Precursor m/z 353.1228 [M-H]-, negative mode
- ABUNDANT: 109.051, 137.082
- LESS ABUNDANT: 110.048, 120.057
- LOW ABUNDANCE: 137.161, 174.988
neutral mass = 354.1304
candidate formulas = C16H17F3N4O2 (-0.8 ppm), C12H27N4O2PS2 (-3.5 ppm), C10H23Cl2F3N6 (-3.6 ppm), C15H23N4O2PS (+6.1 ppm); 86 CHNOPSFCl formulas within 10 ppm
formula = C16H17F3N4O2
fragments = 137.082 C6H9N4-; 120.057 C6H6N3-; 109.051 C4H5N4-
smiles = O=C(Cc1cccc(OCC(F)(F)F)c1)NC1(c2nnc[nH]2)CCC1
instrument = Bruker timsTOF Pro 2
collision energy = 40 eV
ccs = 184.6
